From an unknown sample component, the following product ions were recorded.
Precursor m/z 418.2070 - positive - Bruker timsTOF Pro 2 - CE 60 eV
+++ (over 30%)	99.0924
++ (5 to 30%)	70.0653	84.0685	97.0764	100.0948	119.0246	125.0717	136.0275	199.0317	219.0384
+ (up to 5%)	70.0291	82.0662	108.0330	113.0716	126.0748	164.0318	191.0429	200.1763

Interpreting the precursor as [M+H]+ gives M = 418.2070 - 1.0073, i.e. 417.1997 Da.
Taking C18H26F3N5O3 from the 98 candidates at 10 ppm (+2.3 ppm error, RDBE 7).
Peak-by-peak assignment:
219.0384 C8H6F3N2O2+, loss of C10H21N3O
199.0317 C8H5F2N2O2+, loss of C10H22FN3O
99.0924 C5H11N2+, loss of C13H16F3N3O3
97.0764 C5H9N2+, loss of C13H18F3N3O3
84.0685 C4H8N2+, loss of C14H19F3N3O3
70.0653 C4H8N+, loss of C14H19F3N4O3
70.0291 C3H4NO+, loss of C15H23F3N4O2
Substructure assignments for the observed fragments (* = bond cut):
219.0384 *C(=O)Nc1ccc(OCC(F)(F)F)nc1
99.0924 *CN1CCN(*)CC1
97.0764 *CN1CCN(*)CC1
84.0685 *N1CCN(*)CC1
Answer: C18H26F3N5O3, CCC(C)NC(=O)CN1CCN(C(=O)Nc2ccc(OCC(F)(F)F)nc2)CC1
